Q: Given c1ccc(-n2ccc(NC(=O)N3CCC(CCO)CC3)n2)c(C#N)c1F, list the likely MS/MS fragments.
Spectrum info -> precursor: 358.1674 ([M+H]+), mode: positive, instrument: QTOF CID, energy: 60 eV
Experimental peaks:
m/z 67.054|864, 77.039|249, 79.054|222, 81.070|350, 91.055|209, 93.070|444, 95.086|1000, 96.081|563, 110.097|243, 174.046|309, 186.047|181, 229.052|211.
